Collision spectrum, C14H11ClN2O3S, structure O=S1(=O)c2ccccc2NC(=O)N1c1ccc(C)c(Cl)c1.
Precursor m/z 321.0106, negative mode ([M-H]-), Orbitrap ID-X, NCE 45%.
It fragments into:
tall (>30%) | 321.0094 [C14H10ClN2O3S-]	257.0476 [C14H10ClN2O-]	153.9959 [C6H4NO2S-]	140.0264 [C7H7ClN-]
medium (5-30%) | 221.0710 [C14H9N2O-]	139.0186	134.0240	41.9980 [CNO-]
short (<5%) | 214.0418	202.9803	133.0400 [C7H5N2O-]	132.0323 [C7H4N2O-]	116.9565	106.0292
